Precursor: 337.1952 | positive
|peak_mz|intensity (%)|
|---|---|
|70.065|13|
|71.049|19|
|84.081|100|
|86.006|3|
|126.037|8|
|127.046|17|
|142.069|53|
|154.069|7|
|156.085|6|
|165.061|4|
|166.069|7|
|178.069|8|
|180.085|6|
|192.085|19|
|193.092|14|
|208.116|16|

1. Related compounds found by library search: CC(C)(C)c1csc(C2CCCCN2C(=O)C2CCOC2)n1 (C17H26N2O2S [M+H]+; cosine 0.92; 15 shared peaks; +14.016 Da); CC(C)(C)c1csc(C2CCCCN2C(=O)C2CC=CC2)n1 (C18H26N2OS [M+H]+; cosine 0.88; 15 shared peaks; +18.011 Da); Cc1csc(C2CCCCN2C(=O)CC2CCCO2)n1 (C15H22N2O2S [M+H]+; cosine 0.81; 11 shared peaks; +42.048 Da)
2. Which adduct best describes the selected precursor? [M+H]+
3. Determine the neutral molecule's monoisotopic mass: 336.1871
4. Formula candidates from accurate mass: C18H28N2O2S (+2.3 ppm), C10H24F4N6O2 (-5.2 ppm), C23H28S (-9.7 ppm); 32 CHNOPSFCl formulas within 10 ppm
5. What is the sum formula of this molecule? C18H28N2O2S
6. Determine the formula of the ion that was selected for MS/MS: C18H29N2O2S+
7. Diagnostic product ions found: 84.081 = tetrahydropyridinium (piperidine type)
8. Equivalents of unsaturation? 6
9. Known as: 1-[2-(4-tert-butyl-1,3-thiazol-2-yl)piperidin-1-yl]-2-(oxolan-2-yl)ethan-1-one
10. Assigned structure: CC(C)(C)c1csc(C2CCCCN2C(=O)CC2CCCO2)n1
11. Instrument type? Bruker timsTOF Pro 2
12. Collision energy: 60 eV
13. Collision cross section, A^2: 177.2
